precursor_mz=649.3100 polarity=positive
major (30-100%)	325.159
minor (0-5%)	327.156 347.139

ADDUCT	[2M+H]+
FORMULA	C16H24N2O3S
INSTRUMENT	Bruker timsTOF Pro 2
COLLISION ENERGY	20 eV
CCS	265.1
